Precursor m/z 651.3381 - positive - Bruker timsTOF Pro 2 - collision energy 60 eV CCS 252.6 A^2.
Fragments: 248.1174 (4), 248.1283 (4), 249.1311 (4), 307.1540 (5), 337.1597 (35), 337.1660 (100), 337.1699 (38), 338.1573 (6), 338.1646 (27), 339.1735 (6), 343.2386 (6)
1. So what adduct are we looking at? [2M+Na]+
2. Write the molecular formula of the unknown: C17H22N4O2
3. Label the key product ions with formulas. 307.1540 C16H20N4NaO+
4. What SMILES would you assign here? c1cccc2c1C(C(=O)NCc1nnc(C(C)C)n1C)OCC2
5. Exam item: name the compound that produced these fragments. N-{[4-methyl-5-(propan-2-yl)-4H-1,2,4-triazol-3-yl]methyl}-3,4-dihydro-1H-2-benzopyran-1-carboxamide
